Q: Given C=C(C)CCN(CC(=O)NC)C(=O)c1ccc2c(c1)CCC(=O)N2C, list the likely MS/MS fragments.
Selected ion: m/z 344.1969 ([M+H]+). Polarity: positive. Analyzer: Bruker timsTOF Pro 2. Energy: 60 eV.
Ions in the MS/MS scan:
91.0541	18
103.0544	4
105.0703	7
106.0648	4
115.0546	19
116.0515	7
117.0576	47
118.0655	23
130.0655	4
131.0731	10
132.0446	5
132.0812	53
142.0657	19
146.0604	4
160.0761	42
188.0713	100
Collision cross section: 187.4
